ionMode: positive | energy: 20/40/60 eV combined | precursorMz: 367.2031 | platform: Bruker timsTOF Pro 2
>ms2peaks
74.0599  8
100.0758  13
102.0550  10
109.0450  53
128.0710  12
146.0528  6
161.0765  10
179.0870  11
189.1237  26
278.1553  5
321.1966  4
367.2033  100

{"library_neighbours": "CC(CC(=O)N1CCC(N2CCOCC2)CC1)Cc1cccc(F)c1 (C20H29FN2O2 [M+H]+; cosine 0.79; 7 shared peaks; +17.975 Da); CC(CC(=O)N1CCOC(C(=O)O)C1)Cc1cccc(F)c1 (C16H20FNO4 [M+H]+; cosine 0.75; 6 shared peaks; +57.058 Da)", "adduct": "[M+H]+", "candidate_formulas": "C19H27FN2O4 (+0.9 ppm), C21H31ClO3 (-1.0 ppm), C14H28ClFN6O2 (+3.3 ppm), C17H24F2N6O (-5.9 ppm); 49 CHNOPSFCl formulas within 10 ppm", "formula": "C19H27FN2O4", "diagnostic_ions": "109.0450 = fluorobenzyl, 100.0758 = methylene-morpholinium", "groups": "carboxylic acid; amide; tertiary amine; benzene ring; morpholine; aryl fluoride", "name": "2-[({4-[4-(3-fluorophenyl)-3-methylbutanoyl]morpholin-2-yl}methyl)(methyl)amino]acetic acid", "smiles": "CC(CC(=O)N1CCOC(CN(C)CC(=O)O)C1)Cc1cccc(F)c1"}
